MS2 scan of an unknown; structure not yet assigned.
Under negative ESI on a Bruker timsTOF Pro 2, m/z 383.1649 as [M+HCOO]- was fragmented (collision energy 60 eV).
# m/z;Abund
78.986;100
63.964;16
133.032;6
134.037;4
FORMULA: C17H26N2O3S
SMILES: CC(NC(=O)NCC1(S(C)(=O)=O)CCC1)C(C)c1ccccc1
